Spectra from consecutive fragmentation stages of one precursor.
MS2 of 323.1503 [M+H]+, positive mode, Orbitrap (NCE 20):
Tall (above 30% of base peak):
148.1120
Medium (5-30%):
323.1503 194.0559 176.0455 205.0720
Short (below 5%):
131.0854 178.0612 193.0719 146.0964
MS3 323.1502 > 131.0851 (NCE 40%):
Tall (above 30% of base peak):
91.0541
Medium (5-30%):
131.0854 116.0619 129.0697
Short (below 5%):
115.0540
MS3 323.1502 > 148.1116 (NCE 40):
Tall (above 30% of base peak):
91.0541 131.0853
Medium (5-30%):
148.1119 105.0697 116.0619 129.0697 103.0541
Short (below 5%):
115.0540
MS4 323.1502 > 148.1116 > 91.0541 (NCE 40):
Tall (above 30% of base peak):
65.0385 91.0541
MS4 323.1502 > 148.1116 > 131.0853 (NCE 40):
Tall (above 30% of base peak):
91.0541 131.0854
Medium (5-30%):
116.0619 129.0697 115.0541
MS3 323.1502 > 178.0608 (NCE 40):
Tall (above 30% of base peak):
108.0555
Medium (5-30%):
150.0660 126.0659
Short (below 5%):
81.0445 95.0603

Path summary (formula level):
C18H19N4O2+ -(C8H8N4O2)-> C10H11+
C18H19N4O2+ -(C8H5N3O2)-> C10H14N+ -(C3H7N)-> C7H7+
C18H19N4O2+ -(C8H5N3O2)-> C10H14N+ -(H3N)-> C10H11+
C18H19N4O2+ -(C10H11N)-> C8H8N3O2+
Give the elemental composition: C18H18N4O2
Proposed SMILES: Cc1cc2[nH]c(=O)c(C(=O)N3CCC(c4ccccc4)C3)cn2n1
